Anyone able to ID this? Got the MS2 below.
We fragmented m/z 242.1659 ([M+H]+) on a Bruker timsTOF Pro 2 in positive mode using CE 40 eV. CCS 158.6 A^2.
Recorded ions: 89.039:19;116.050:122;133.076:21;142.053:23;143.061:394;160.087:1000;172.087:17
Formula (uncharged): C15H19N3
Proposed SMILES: Cc1cccc2c(NC(C)(C)C3CC3)ncnc12
